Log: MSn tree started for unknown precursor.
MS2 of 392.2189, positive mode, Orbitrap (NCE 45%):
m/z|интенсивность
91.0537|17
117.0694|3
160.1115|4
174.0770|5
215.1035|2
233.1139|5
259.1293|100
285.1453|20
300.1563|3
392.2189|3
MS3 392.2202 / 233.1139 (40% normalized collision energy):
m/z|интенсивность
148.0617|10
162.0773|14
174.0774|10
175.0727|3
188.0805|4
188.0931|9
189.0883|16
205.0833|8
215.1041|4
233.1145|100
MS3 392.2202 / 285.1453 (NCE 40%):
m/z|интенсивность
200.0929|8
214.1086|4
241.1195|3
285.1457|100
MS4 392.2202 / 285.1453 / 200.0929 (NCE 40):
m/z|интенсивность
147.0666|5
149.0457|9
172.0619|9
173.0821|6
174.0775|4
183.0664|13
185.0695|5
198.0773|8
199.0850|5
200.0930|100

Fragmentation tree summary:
C21H26N7O+, minus C11H13N gives C10H13N6O+
C21H26N7O+, minus C7H9N gives C14H17N6O+, minus C4H7NO gives C10H10N5+
adduct: [M+H]+
formula: C21H25N7O
smiles: c1ccc(CN2CCN(c3nc(N4CCOCC4)c4nccnc4n3)CC2)cc1
